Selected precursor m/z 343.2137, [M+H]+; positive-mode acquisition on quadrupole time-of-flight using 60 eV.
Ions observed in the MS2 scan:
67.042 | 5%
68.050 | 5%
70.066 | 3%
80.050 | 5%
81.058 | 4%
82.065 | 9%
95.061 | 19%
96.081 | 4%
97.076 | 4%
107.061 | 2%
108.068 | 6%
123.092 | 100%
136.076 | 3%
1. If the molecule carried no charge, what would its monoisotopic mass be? 342.2056
2. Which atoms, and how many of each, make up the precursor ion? C19H27N4O2+
3. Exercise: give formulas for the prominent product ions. 123.092 C7H11N2+, 108.068 C6H8N2+, 95.061 C5H7N2+, 82.065 C5H8N+, 81.058 C5H7N+, 80.050 C5H6N+, 68.050 C4H6N+, 67.042 C4H5N+
4. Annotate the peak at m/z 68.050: C4H6N+
5. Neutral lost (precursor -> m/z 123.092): C12H16N2O2
6. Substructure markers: 70.066 = pyrrolinium (proline/pyrrolidine immonium)
7. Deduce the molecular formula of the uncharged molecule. C19H26N4O2
8. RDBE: 9
9. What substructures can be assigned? amide, methoxy, tertiary amine, benzene ring, pyrrolidine, pyrazole
10. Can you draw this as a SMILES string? CCc1nn(C)cc1CN1CCCC1C(=O)Nc1ccc(OC)cc1
